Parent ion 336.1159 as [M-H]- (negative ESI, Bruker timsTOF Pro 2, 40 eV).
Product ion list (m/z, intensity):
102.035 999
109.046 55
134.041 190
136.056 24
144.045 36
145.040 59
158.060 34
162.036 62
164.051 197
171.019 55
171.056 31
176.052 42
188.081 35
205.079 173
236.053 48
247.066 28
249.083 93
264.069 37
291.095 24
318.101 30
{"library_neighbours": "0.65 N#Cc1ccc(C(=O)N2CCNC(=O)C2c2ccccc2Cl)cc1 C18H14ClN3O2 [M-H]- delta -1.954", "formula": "C19H16FN3O2", "smiles": "Cc1cc(F)ccc1C1C(=O)NCCN1C(=O)c1cccc(C#N)c1"}
